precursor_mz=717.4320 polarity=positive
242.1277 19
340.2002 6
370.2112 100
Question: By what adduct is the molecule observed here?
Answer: [2M+Na]+
Question: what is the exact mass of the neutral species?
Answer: 347.2209
Question: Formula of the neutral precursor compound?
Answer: C19H29N3O3
Question: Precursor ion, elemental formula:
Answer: C38H58N6NaO6+
Question: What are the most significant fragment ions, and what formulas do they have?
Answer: 370.2112 C19H29N3NaO3+; 340.2002 C18H27N3NaO2+; 242.1277 C14H16N3O+
Question: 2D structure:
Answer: CCC(CC)(CO)C(=O)N1CC2CCCC2(c2nnc(C3CC3)o2)C1
Question: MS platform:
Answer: Bruker timsTOF Pro 2
Question: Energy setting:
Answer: 60 eV
Question: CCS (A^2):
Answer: 267.6
